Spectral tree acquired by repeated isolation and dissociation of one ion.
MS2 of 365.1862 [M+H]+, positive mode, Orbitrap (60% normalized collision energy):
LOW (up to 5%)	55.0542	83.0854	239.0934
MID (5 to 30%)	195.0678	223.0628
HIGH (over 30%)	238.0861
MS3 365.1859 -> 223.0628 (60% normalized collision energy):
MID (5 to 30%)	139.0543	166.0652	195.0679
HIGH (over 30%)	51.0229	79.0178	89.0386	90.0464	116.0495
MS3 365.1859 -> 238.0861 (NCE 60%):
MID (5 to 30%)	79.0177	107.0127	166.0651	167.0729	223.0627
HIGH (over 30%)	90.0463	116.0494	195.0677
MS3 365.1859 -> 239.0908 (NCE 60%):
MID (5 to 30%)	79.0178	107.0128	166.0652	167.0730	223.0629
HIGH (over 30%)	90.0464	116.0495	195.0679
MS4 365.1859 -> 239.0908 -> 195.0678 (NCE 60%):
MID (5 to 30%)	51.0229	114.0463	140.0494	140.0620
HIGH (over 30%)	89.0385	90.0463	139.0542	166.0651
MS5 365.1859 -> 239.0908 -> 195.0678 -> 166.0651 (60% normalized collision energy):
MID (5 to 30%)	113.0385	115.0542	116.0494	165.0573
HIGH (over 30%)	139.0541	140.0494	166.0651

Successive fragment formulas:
C22H25N2O3+ -(C8H16NO)-> C14H9NO2+
C22H25N2O3+ -(C7H13NO)-> C15H12NO2+
Molecular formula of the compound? C22H24N2O3. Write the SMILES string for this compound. c1cc2oc(-c3ccc(CNC(=O)C4CCCCC4)cc3)nc2cc1OC.
